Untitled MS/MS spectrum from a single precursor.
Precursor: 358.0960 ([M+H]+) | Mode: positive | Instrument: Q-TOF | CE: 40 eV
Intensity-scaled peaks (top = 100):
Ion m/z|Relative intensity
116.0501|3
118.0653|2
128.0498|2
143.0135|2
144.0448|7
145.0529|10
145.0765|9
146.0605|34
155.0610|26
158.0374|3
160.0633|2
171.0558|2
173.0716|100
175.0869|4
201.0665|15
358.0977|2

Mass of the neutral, [M+H]+ basis: 358.0960 - 1.0073 = 357.0887 Da
102 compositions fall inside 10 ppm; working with C18H16ClN3O3 (+2.0 ppm; RDBE 12).
Fragment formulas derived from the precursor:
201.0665 C11H9N2O2+, loss of C7H8ClNO
175.0869 C10H11N2O+, loss of C8H6ClNO2
173.0716 C10H9N2O+, loss of C8H8ClNO2
158.0374 C7H9ClNO+, loss of C11H8N2O2
155.0610 C10H7N2+, loss of C8H10ClNO3
146.0605 C9H8NO+, loss of C9H9ClN2O2
145.0765 C9H9N2+, loss of C9H8ClNO3
144.0448 C9H6NO+, loss of C9H11ClN2O2
116.0501 C8H6N+, loss of C10H11ClN2O3
Proposed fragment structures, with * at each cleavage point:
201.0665 *C(=O)Cc1nn(C)c(=O)c2ccccc12
175.0869 *Cc1nn(C)c(=O)c2ccccc12
173.0716 *Cc1nn(C)c(=O)c2ccccc12
158.0374 *Nc1ccc(Cl)c(OC)c1
Assigned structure COc1cc(NC(=O)Cc2nn(C)c(=O)c3ccccc23)ccc1Cl; molecular formula C18H16ClN3O3.
